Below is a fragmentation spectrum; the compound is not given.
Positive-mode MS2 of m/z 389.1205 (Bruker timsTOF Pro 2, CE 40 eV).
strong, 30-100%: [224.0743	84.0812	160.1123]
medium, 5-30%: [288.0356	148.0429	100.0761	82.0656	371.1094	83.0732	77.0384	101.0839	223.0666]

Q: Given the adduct [M+H]+, what is the neutral mass? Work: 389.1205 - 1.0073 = 388.1132 Da.
Accurate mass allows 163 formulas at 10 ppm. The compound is C16H24N2O5S2 (+1.4 ppm, 6 rings plus double bonds).
Going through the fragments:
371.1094 C16H23N2O4S2+, loss of water (H2O)
288.0356 C11H14NO4S2+, loss of C5H11NO
224.0743 C11H14NO2S+, loss of C5H11NO3S
148.0429 C5H10NO2S+, loss of C11H15NO3S
100.0761 C5H10NO+, loss of C11H15NO4S2
84.0812 C5H10N+, loss of C11H15NO5S2; tetrahydropyridinium (piperidine type)
82.0656 C5H8N+, loss of C11H17NO5S2
Fragment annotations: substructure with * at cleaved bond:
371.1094 *CC1CCN(S(=O)(=O)c2ccc(S(=O)(=O)N3CCCCC3)cc2)C1
288.0356 *S(=O)(=O)c1ccc(S(=O)(=O)N2CCCCC2)cc1
224.0743 *c1ccc(S(=O)(=O)N2CCCCC2)cc1
148.0429 *S(=O)(=O)N1CCCCC1
With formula C16H24N2O5S2, the structure that explains the spectrum is O=S(=O)(c1ccc(S(=O)(=O)N2CCC(CO)C2)cc1)N1CCCCC1.
